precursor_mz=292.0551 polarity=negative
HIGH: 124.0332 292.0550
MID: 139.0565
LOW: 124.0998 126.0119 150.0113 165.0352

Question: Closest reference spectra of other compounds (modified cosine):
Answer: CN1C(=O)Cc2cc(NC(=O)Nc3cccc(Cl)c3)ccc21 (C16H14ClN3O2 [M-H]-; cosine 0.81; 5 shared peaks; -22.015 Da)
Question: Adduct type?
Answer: [M-H]-
Question: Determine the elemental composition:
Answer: C15H13ClFNO2
Question: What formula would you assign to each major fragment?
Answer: 165.0352 C9H6FO2-; 139.0565 C8H8FO-
Question: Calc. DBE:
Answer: 9
Question: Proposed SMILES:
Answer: O=C(Cc1ccc(OC)c(F)c1)Nc1cccc(Cl)c1
Question: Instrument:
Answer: Bruker timsTOF Pro 2
Question: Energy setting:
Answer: 20 eV
Question: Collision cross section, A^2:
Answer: 169.9
